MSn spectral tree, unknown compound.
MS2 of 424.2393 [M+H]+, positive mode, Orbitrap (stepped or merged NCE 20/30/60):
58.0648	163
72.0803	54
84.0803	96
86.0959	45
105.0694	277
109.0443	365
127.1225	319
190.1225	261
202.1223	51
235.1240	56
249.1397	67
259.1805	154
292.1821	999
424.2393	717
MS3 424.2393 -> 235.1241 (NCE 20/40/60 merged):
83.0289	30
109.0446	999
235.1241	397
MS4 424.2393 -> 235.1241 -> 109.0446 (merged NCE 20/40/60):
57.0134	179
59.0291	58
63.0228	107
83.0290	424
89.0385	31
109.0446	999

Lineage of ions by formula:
C25H31FN3O2+ -(C12H15NO)-> C13H16FN2O+ -(C6H10N2O)-> C7H6F+
Formula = C25H30FN3O2
Smiles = Cc1cccc(CC(=O)N2CCCN(C3CCN(Cc4ccc(F)cc4)C3=O)CC2)c1
Name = 1-[(4-FLUOROPHENYL)METHYL]-3-{4-[2-(3-METHYLPHENYL)ACETYL]-1,4-DIAZEPAN-1-YL}PYRROLIDIN-2-ONE
